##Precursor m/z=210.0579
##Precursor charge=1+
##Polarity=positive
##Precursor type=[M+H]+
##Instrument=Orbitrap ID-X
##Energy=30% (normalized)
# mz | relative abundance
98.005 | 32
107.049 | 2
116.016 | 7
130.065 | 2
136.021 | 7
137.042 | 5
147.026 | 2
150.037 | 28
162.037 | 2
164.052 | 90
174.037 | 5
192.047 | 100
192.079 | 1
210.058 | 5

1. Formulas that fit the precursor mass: C10H11NO2S (-2.0 ppm), C5H12ClN5S (+2.1 ppm), C8H5F2N5 (-3.2 ppm); 4 CHNOPSFCl formulas within 5 ppm
2. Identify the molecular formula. C10H11NO2S
3. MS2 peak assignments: 192.047 C10H10NOS+; 164.052 C9H10NS+; 98.005 C4H4NS+
4. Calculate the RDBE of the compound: 6
5. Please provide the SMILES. O=C(O)C1C2CCC1(c1cscn1)C2
